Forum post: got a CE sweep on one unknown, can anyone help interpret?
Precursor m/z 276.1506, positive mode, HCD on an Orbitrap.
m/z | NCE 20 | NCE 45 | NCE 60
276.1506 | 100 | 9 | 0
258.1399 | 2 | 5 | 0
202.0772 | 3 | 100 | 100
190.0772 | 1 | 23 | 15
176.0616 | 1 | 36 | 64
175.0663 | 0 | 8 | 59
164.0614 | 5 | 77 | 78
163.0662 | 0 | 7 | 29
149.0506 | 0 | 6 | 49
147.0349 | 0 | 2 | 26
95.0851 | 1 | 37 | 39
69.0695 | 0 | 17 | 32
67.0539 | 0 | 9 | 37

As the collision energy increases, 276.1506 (C15H19FN3O+) gives way to 202.0772 (C11H9FN3+) as the dominant ion.
What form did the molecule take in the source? [M+H]+. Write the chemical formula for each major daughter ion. 202.0772 C11H9FN3+; 190.0772 C10H9FN3+; 176.0616 C9H7FN3+; 175.0663 C10H8FN2+; 164.0614 C8H7FN3+; 149.0506 C8H6FN2+; 147.0349 C8H4FN2+; 95.0851 C7H11+. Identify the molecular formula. C15H18FN3O. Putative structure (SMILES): CC1(C)CCC(CNc2ncnc3ccc(F)cc23)O1. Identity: N-[(5,5-dimethyloxolan-2-yl)methyl]-6-fluoroquinazolin-4-amine.
